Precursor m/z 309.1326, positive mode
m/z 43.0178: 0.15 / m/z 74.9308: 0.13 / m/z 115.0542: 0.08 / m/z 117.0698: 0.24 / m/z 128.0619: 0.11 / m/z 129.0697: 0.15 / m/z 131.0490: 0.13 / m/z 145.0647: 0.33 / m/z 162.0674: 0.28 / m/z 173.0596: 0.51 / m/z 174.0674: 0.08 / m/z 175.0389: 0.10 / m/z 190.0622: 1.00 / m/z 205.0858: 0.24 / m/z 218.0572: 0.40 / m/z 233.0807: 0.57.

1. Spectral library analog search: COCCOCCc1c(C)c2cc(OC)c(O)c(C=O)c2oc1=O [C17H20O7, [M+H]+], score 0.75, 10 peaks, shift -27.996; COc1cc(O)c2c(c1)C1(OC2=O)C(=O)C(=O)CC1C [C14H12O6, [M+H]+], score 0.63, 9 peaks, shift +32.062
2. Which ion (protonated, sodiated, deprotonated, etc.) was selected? [M+H]+
3. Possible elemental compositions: C11H21ClN4O4 (+0.6 ppm), C16H20O6 (-2.2 ppm), C7H19F3N6O2S (+3.6 ppm), C17H24OS2 (-5.0 ppm); 17 CHNOPSFCl formulas within 5 ppm
4. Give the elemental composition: C16H20O6
5. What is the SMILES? COCCOCCc1c(C)c2cc(OC)c(O)cc2oc1=O
6. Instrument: Orbitrap ID-X
7. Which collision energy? NCE 60
